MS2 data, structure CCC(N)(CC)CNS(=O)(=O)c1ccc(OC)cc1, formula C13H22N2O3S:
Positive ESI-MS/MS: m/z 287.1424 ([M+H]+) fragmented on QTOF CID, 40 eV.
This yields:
(77.0390, 72) <C6H5+>
(79.0548, 6) <C6H7+>
(92.0260, 38) <C6H4O+>
(107.0495, 100) <C7H7O+>
(123.0446, 59)
(135.0559, 19)
(171.0121, 44) <C7H7O3S+>
